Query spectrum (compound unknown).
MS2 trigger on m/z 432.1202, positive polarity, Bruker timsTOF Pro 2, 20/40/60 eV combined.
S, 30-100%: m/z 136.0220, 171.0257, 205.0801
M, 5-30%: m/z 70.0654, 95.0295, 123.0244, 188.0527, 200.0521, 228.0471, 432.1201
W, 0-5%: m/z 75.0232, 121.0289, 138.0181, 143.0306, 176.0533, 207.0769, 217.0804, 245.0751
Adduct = [M+H]+
Neutral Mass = 431.1115
Precursor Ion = C21H20F2N3O3S+
Fragments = 228.0471 C10H8F2NO3+; 171.0257 C8H5F2O2+; 136.0220 C7H6NS+; 123.0244 C7H4FO+; 70.0654 C4H8N+
Diagnostic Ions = 70.0654 = pyrrolinium (proline/pyrrolidine immonium)
Formula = C21H19F2N3O3S
Rdbe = 13
Groups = amide, benzene ring, pyrrolidine, thiazole
Smiles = O=C(NCC(=O)N1CCCC1c1nc2ccccc2s1)c1ccccc1OC(F)F
